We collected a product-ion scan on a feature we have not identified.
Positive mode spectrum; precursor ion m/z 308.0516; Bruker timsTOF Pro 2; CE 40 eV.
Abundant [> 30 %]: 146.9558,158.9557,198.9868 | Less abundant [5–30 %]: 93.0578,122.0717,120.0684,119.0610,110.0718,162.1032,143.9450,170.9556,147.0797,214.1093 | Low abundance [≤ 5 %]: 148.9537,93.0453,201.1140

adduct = [M+H]+
formula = C12H14BrN5
smiles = Cc1cnc(NCC2(n3cc(Br)cn3)CC2)nc1
